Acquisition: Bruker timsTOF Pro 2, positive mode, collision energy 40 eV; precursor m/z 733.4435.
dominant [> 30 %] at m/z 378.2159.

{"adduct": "[2M+Na]+", "formula": "C21H29N3O2", "precursor_ion": "C42H58N6NaO4+"}
